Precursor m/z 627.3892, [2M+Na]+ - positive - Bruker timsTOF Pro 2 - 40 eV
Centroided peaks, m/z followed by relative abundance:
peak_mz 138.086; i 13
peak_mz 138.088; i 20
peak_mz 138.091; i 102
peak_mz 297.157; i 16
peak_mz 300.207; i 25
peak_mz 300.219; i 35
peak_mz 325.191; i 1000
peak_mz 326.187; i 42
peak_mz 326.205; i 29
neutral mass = 302.1994
precursor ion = C36H52N4NaO4+
formula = C18H26N2O2
rdbe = 7
groups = alcohol; urea; benzene ring
smiles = CN(CC(O)C1CC1)C(=O)NCC1(c2ccccc2)CCC1
name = 3-(2-cyclopropyl-2-hydroxyethyl)-3-methyl-1-[(1-phenylcyclobutyl)methyl]urea
